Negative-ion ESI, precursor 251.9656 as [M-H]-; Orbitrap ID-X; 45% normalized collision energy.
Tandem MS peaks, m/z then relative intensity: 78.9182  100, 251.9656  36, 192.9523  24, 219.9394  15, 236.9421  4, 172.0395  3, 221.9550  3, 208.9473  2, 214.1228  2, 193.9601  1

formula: C10H8BrNO2
smiles: c12cc(Br)ccc1c(C(=O)OC)c[nH]2
name: Methyl 6-bromo-1H-indole-3-carboxylate
reported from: Iotrochota purpurea
